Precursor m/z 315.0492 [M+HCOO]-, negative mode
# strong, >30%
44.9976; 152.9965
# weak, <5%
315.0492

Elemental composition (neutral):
C10H11ClN4O3
How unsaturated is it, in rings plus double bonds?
7
Which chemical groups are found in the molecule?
alcohol, imidazole, pyrimidine, aryl chloride
Inferred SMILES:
c1(Cl)ncnc2c1ncn2C1CC(O)C(CO)O1
Instrument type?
Orbitrap ID-X
Energy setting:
NCE 20
